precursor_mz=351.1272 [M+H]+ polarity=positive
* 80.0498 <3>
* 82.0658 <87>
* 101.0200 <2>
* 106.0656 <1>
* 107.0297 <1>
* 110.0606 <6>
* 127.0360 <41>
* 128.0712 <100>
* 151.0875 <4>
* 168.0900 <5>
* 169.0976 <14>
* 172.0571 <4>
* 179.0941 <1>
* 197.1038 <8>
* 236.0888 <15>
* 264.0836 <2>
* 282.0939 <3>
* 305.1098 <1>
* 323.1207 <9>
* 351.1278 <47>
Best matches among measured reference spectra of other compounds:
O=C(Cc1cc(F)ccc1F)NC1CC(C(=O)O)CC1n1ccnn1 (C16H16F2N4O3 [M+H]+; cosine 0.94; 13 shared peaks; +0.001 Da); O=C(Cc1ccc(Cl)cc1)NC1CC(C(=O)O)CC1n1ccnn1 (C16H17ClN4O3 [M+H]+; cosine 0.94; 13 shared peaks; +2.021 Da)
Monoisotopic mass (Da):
350.1190
Composition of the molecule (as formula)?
C16H16F2N4O3
Which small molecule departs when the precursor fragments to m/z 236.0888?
C3H5N3O2
Substructure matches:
carboxylic acid, amide, benzene ring, aryl fluoride
What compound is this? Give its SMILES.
c1ccc(F)c(F)c1CC(=O)NC1CC(C(=O)O)CC1n1ccnn1
Name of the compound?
(3R,4S)-3-[2-(2,3-difluorophenyl)acetamido]-4-(1H-1,2,3-triazol-1-yl)cyclopentane-1-carboxylic acid
Instrument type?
Bruker timsTOF Pro 2
Energy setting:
stepped 20/40/60 eV
Collision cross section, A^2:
170.2
